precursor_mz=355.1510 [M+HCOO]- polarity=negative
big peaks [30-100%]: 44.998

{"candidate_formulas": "C15H22N2O5 (-0.2 ppm), C18H27ClS (+1.9 ppm), C16H26N2S2 (-3.0 ppm), C12H23FN2O6 (-3.9 ppm), C8H19F5N6O (-4.0 ppm); 14 CHNOPSFCl formulas within 5 ppm", "formula": "C15H22N2O5", "smiles": "COC(=O)C1CC(O)CN1C(=O)C(c1cc(C)no1)C(C)C", "instrument": "Orbitrap ID-X", "collision_energy": "stepped or merged NCE 15/20/60"}
